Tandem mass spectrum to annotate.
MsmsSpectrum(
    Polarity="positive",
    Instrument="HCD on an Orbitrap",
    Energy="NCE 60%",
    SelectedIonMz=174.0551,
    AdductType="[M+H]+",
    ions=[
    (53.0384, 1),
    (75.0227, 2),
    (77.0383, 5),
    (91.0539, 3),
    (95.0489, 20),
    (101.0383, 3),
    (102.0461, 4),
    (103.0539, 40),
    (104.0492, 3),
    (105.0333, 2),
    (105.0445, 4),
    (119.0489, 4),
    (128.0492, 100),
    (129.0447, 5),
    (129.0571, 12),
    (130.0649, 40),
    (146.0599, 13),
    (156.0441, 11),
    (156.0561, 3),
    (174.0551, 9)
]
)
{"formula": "C10H7NO2", "smiles": "c1cc(C(=O)O)c2cnccc2c1", "name": "Isoquinoline-8-carboxylic acid"}
